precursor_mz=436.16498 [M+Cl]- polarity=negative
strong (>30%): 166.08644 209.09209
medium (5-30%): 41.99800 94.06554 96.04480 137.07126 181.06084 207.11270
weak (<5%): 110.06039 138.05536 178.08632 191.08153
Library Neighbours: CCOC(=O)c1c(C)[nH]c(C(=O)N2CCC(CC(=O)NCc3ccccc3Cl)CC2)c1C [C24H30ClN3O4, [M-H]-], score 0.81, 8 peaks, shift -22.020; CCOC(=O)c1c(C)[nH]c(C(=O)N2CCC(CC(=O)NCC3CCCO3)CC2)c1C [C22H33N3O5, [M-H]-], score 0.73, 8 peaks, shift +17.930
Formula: C21H27N3O5
Fragments: 138.05536 C7H8NO2-; 96.04480 C5H6NO-; 94.06554 C6H8N-; 41.99800 CNO-
Rdbe: 10
Smiles: CCOC(=O)c1c(C)[nH]c(C(=O)N2CCCC(C(=O)NCc3ccco3)C2)c1C
Name: ETHYL 5-(3-{[(FURAN-2-YL)METHYL]CARBAMOYL}PIPERIDINE-1-CARBONYL)-2,4-DIMETHYL-1H-PYRROLE-3-CARBOXYLATE
Instrument: Orbitrap ID-X
Collision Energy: 60% (normalized)
